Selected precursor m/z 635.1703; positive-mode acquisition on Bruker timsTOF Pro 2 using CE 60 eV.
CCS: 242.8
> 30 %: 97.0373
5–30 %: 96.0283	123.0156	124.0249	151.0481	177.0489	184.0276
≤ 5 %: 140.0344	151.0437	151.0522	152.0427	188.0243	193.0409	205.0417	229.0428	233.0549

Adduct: [2M+Na]+
Formula: C12H14N6O2S
Fragments: 184.0276 C5H6N5OS+, 151.0481 C5H8N2NaO2+, 97.0373 C2H6N2NaO+
Smiles: CNC(=O)NC(=O)C(C)Sc1nnnn1-c1ccccc1
